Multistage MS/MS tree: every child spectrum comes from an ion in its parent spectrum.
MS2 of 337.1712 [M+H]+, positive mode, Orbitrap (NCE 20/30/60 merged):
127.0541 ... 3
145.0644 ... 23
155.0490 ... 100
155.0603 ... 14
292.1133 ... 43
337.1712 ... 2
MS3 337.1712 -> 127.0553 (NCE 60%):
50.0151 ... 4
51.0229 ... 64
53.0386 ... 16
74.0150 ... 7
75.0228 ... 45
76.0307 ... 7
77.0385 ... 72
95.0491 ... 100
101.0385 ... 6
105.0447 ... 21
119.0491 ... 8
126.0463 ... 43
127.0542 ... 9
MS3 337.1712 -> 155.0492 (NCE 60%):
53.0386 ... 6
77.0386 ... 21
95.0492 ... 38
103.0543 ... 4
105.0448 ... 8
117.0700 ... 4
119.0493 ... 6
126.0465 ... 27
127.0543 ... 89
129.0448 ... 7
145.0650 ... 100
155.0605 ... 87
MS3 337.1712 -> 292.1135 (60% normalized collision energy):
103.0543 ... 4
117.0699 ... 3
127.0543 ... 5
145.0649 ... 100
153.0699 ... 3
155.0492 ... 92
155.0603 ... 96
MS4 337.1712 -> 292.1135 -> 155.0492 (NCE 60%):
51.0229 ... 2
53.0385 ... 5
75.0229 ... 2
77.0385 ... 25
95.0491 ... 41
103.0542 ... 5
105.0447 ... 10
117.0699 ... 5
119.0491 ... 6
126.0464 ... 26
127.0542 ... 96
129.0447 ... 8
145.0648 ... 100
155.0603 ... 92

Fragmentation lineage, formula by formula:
C21H22FN2O+ -(C10H15FN2)-> C11H7O+
C21H22FN2O+ -(C2H7N)-> C19H15FNO+ -(C8H8FN)-> C11H7O+
Question: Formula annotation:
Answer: C21H21FN2O
Question: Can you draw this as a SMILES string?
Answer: CN(C)C(CNC(=O)c1ccc2ccccc2c1)c1ccc(F)cc1
